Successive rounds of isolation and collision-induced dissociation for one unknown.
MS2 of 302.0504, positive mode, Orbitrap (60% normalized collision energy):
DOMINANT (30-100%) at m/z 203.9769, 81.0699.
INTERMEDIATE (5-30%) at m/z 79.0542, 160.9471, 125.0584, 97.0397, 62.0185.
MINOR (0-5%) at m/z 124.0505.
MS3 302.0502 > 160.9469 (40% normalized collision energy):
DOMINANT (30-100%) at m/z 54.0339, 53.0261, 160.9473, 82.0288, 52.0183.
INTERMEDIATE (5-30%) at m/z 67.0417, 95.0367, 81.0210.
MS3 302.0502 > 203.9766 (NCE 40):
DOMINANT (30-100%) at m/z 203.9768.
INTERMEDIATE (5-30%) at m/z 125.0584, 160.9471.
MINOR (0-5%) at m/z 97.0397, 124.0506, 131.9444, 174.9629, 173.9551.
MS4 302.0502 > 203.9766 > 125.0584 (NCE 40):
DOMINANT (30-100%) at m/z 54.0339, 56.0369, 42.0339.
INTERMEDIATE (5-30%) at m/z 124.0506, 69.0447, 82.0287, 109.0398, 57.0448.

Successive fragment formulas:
C11H17BrN3O2+ -(C6H10O)-> C5H7BrN3O+ -(Br)-> C5H7N3O+
Question: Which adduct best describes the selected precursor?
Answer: [M+H]+
Question: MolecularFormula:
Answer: C11H16BrN3O2
Question: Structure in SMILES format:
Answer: Cn1ncc(NC2CCC(O)CC2)c(Br)c1=O
